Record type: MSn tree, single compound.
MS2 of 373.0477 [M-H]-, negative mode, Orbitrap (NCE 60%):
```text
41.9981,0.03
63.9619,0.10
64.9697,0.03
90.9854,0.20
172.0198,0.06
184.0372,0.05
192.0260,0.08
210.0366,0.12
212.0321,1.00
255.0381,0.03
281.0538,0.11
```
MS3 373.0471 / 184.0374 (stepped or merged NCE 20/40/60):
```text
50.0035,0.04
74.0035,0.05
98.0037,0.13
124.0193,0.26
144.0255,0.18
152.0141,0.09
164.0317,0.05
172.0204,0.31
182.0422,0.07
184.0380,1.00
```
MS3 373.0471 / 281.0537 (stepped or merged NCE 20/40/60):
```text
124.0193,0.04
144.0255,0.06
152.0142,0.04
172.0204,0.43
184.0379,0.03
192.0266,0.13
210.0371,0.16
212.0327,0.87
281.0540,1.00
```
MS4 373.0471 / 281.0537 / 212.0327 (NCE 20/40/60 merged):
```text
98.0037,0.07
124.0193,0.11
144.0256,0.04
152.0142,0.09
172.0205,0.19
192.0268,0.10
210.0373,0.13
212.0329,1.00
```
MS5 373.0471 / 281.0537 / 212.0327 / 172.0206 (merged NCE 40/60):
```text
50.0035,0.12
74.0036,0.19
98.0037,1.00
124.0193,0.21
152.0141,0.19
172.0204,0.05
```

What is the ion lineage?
C15H12F3N2O4S-, minus C6H7NO4S gives C9H5F3N-
C15H12F3N2O4S-, minus C2H4O2S gives C13H8F3N2O2-, minus C3H3NO gives C10H5F3NO-, minus F2H2 gives C10H3FNO-
Identify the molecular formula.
C15H13F3N2O4S
Identify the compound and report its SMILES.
O=C(c1cc2cccc(C(F)(F)F)c2[nH]c1=O)N1CCS(=O)(=O)CC1
